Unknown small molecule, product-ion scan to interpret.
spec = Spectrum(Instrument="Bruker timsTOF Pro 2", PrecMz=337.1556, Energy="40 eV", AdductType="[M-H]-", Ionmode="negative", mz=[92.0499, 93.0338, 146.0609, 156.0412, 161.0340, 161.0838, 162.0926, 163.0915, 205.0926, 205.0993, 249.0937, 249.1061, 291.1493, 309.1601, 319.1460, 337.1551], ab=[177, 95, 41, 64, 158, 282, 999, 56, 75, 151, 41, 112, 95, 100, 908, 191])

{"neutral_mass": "338.1630", "precursor_ion": "C20H21N2O3-", "fragments": "319.1460 C20H19N2O2-; 309.1601 C19H21N2O2-; 291.1493 C19H19N2O-; 205.0993 C11H13N2O2-; 162.0926 C10H12NO-; 161.0838 C10H11NO-; 161.0340 C8H5N2O2-; 92.0499 C6H6N-", "neutral_losses": "H2O (water) to 319.1460; CO (carbon monoxide) to 309.1601", "formula": "C20H22N2O3", "rdbe": "11", "groups": "amide, alcohol, benzene ring", "smiles": "CC(C)C(=O)Nc1ccc(C(=O)NC2c3ccccc3CC2O)cc1", "name": "N-(2-hydroxy-2,3-dihydro-1H-inden-1-yl)-4-(2-methylpropanamido)benzamide"}
